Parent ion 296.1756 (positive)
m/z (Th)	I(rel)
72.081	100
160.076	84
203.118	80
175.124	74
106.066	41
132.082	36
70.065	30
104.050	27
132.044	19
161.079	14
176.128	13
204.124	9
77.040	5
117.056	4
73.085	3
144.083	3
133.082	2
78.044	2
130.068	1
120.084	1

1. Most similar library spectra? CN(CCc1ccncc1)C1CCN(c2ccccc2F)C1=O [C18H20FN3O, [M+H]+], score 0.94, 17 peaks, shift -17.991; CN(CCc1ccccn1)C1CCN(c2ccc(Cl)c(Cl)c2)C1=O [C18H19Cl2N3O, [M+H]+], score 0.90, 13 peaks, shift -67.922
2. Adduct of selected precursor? [M+H]+
3. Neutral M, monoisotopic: 295.1685
4. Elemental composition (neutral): C18H21N3O
5. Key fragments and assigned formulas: 203.118 C12H15N2O+, 175.124 C11H15N2+, 160.076 C10H10NO+, 106.066 C7H8N+, 72.081 C4H10N+
6. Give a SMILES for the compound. CN(CCc1ccncc1)C1CCN(c2ccccc2)C1=O
7. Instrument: Bruker timsTOF Pro 2
8. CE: 40 eV
9. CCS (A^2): 166.0
